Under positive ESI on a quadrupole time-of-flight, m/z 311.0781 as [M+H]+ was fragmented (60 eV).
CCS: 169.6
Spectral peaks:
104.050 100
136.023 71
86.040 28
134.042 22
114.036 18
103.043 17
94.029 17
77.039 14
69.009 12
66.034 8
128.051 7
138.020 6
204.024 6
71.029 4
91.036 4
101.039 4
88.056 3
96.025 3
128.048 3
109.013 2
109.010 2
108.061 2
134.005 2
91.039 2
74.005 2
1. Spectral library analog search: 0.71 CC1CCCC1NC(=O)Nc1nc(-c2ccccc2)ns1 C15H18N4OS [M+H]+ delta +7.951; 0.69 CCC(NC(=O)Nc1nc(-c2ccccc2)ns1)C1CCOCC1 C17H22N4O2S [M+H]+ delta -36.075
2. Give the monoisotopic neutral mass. 310.0700
3. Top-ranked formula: C13H12F2N4OS
4. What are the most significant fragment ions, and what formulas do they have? 114.036 C5H5FNO+, 94.029 C5H4NO+, 86.040 C4H5FN+
5. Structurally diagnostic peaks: 77.039 = phenyl
6. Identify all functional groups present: urea, benzene ring, pyrrolidine
7. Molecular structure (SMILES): O=C(Nc1nc(-c2ccccc2)ns1)N1CCC(F)(F)C1
